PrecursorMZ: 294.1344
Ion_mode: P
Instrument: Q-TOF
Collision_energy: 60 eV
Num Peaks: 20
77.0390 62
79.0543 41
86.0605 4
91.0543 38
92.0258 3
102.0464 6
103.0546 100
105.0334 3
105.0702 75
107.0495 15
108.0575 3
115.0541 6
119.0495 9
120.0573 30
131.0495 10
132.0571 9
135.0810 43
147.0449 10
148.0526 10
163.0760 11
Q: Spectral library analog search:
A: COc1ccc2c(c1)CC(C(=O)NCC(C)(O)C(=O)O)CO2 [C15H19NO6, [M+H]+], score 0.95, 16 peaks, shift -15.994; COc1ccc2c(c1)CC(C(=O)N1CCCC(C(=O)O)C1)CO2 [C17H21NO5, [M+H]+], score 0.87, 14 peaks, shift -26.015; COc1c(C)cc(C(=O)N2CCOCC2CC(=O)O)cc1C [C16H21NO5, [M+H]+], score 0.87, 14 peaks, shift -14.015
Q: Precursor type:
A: [M+H]+
Q: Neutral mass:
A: 293.1263
Q: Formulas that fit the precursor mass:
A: C11H15F4N5 (+2.6 ppm), C15H19NO5 (+2.7 ppm), C13H24FNOS2 (-4.1 ppm); 23 CHNOPSFCl formulas within 10 ppm
Q: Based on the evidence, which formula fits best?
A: C15H19NO5
Q: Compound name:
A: 3-[(6-methoxy-3,4-dihydro-2H-1-benzopyran-3-yl)formamido]-2-methylpropanoic acid
Q: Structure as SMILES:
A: COc1ccc2c(c1)CC(C(=O)NCC(C)C(=O)O)CO2
